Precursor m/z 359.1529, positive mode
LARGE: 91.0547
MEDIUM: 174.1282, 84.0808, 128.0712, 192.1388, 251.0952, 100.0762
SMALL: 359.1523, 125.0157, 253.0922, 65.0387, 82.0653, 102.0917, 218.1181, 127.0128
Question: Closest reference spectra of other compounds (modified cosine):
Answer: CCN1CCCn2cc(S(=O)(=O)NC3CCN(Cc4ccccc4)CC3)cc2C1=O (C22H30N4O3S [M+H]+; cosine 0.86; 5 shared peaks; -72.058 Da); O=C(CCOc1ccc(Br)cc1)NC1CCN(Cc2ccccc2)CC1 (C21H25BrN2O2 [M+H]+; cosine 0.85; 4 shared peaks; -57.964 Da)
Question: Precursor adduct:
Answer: [M+H]+
Question: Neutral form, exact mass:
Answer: 358.1448
Question: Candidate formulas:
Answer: C15H26ClF3N2S (-0.3 ppm), C20H23ClN2O2 (+2.3 ppm), C9H24FN8O2PS (-2.3 ppm), C17H27Cl2F3 (+4.0 ppm), C13H28ClN2O5P (+8.9 ppm); 77 CHNOPSFCl formulas within 10 ppm
Question: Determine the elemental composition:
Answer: C20H23ClN2O2
Question: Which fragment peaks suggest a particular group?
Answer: 125.0157 = chlorobenzyl, 91.0547 = benzyl/tropylium, 84.0808 = tetrahydropyridinium (piperidine type)
Question: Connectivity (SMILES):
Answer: O=C(NCc1cccc(Cl)c1)N1CCC(OCc2ccccc2)CC1
Question: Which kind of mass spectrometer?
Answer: Bruker timsTOF Pro 2
Question: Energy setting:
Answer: 20/40/60 eV combined
Question: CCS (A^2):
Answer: 188.3
